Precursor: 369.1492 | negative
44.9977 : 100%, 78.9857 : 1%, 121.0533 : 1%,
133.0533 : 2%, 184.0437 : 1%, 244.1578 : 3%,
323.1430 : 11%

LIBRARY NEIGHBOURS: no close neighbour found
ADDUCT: [M+HCOO]-
NEUTRAL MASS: 324.1508
FORMULA: C16H24N2O3S
GROUPS: amide, aniline nitrogen, sulfonamide, benzene ring
SMILES: CN(c1ccc(C(=O)NC2CCCCCC2)cc1)S(C)(=O)=O
INSTRUMENT: Orbitrap ID-X, MSn scans merged into one pseudo-MS2
COLLISION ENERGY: merged NCE 15/20/40/60
